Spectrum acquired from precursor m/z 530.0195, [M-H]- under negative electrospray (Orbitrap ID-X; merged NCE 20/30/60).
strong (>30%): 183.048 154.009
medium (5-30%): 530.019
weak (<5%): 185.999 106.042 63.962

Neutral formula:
C23H18Cl2F3NO4S
2D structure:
CCS(=O)(=O)c1ccc(CC(=O)Nc2cc(Cl)c(-c3ccccc3OC(F)(F)F)c(Cl)c2)cc1
